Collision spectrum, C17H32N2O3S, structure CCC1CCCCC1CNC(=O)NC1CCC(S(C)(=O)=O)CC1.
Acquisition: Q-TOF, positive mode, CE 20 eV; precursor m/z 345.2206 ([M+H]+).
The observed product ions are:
strong (>30%): 178.0904 [C7H16NO2S+]
medium (5-30%): 175.0761 180.0874 288.1597 345.2211 [C17H33N2O3S+]
weak (<5%): 142.1595 [C9H20N+] 161.0633 [C7H13O2S+]
Collision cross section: 187.9
